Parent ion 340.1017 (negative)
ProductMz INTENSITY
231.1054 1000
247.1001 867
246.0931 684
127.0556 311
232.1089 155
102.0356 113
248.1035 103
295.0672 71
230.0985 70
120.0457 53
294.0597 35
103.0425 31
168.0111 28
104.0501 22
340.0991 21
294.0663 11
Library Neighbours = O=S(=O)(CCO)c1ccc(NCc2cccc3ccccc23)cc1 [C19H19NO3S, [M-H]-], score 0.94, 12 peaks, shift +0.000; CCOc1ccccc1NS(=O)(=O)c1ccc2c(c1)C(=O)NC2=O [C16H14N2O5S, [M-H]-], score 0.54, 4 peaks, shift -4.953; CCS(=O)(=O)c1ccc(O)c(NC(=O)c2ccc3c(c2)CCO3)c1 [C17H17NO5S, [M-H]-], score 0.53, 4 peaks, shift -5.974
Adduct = [M-H]-
Formula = C19H19NO3S
Fragments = 295.0672 C17H13NO2S-; 127.0556 C10H7-; 102.0356 C7H4N-
Rdbe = 11
Smiles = C(O)CS(=O)(=O)c1ccc(NCc2ccc3ccccc3c2)cc1
Instrument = Bruker timsTOF Pro 2
Collision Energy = 40 eV
Ccs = 187.4
